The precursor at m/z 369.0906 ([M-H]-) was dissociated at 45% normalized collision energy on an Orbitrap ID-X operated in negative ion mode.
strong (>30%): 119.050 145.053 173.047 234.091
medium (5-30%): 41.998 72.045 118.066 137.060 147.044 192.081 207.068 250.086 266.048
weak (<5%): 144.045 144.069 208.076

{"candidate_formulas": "C22H14F4O (-0.5 ppm), C20H19FN2S2 (+1.4 ppm), C19H18N2O4S (-2.3 ppm); 73 CHNOPSFCl formulas within 5 ppm", "formula": "C19H18N2O4S", "fragments": "234.091 C16H12NO-; 192.081 C14H10N-; 145.053 C9H7NO-", "class": "Benzene and substituted derivatives / Benzenesulfonamides", "name": "Parecoxib", "smiles": "CCC(=O)NS(=O)(=O)c1ccc(-c2c(-c3ccccc3)noc2C)cc1"}
